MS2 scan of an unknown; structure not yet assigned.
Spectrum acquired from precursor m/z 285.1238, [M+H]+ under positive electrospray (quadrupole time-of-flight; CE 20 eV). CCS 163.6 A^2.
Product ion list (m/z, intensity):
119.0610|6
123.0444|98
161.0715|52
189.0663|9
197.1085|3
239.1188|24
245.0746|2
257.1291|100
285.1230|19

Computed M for [M+H]+: 285.1238 - 1.0073 = 284.1165
10 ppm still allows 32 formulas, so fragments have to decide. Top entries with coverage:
C7H18FN6O3P +1.1 ppm, 64%
C16H16N2O3 +1.5 ppm, 99%
C11H17ClN6O +4.5 ppm, 90%
C10H17N6O2P +5.1 ppm, 91%
Given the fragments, C16H16N2O3 is the most plausible formula (+1.5 ppm; RDBE 10).
Assigned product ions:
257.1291 C15H17N2O2+, loss of carbon monoxide (CO)
239.1188 C15H15N2O+, loss of CH2O2
189.0663 C10H9N2O2+, loss of C6H8O
161.0715 C9H9N2O+, loss of C7H8O2
123.0444 C7H7O2+, loss of C9H10N2O
Parts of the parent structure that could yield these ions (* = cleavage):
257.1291 *Nc1ccccc1N(C(=O)c1oc(C)cc1C)C(*)C
189.0663 *C(=O)N1c2ccccc2NC(=O)C1C
161.0715 *N1c2ccccc2NC(=O)C1C
123.0444 *C(=O)c1oc(C)cc1C
All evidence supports C16H16N2O3 with the connectivity Cc1cc(C)c(C(=O)N2c3ccccc3NC(=O)C2C)o1.
